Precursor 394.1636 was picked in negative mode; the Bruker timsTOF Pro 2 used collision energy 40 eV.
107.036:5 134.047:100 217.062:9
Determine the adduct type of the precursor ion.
[M-H]-
Candidate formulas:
C19H21N7O3 (+0.7 ppm), C12H26FN9OS2 (+5.8 ppm), C30H21N (+8.8 ppm); 94 CHNOPSFCl formulas within 10 ppm
Empirical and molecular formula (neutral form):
C19H21N7O3
Which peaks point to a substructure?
134.047 = deprotonated adenine
Structural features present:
amide, lactam, methoxy, benzene ring, imidazole, pyrimidine
Best-matching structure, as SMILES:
COc1cc(NC(=O)C(C)n2cnc3c(N)ncnc32)ccc1N1CCCC1=O
